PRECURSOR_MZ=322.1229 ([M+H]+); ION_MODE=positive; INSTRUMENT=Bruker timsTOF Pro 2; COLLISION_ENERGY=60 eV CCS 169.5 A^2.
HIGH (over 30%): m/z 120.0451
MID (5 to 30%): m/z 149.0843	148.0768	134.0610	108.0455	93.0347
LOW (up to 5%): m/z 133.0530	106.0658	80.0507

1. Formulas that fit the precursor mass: C10H14F3N7O2 (-1.5 ppm), C15H19N3O3S (+2.8 ppm), C11H23Cl2F2N3O (-9.3 ppm), C20H19NOS (-9.7 ppm); 53 CHNOPSFCl formulas within 10 ppm
2. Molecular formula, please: C15H19N3O3S
3. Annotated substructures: aniline nitrogen; sulfonamide; benzene ring; imidazole
4. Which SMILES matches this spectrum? CC1CN(S(=O)(=O)c2c[nH]c(C(C)C)n2)c2ccccc2O1
5. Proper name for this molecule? 2-methyl-4-{[2-(propan-2-yl)-1H-imidazol-4-yl]sulfonyl}-3,4-dihydro-2H-1,4-benzoxazine
